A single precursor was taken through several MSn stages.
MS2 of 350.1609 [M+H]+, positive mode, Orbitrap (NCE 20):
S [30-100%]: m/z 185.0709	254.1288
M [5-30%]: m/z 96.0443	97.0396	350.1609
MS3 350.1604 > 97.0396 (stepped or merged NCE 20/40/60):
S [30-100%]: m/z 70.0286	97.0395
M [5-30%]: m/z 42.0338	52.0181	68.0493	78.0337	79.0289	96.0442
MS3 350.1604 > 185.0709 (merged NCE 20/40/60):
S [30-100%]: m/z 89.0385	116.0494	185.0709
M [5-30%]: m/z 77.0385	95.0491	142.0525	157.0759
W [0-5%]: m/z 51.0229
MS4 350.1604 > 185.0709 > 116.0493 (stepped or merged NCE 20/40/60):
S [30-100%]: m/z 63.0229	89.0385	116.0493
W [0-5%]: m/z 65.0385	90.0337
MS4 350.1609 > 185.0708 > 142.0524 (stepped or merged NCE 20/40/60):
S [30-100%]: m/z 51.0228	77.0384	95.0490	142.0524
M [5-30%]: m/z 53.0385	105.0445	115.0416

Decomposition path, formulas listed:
C19H20N5O2+ -(C15H15N3O)-> C4H5N2O+
C19H20N5O2+ -(C8H11N3O)-> C11H9N2O+ -(C2H3O)-> C9H6N2+
1. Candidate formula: C19H19N5O2
2. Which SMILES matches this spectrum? c1nccc(OC2CCN(C(=O)c3cc(-c4ccccc4)nn3C)C2)n1
